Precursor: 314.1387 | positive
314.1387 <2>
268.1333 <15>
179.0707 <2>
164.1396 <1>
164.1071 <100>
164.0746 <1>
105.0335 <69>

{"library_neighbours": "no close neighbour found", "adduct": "[M+H]+", "neutral_mass": "313.1314", "formula": "C18H19NO4", "neutral_losses": "CH2O2 (formic acid (or H2O + CO)) to 268.1333", "class": "Carboxylic acids and derivatives / Amino acids, peptides, and analogues", "groups": "carboxylic acid, amide, methoxy, benzene ring", "smiles": "COc1ccccc1CC(C(=O)O)N(C)C(=O)c1ccccc1", "instrument": "Orbitrap ID-X", "collision_energy": "NCE 20%"}
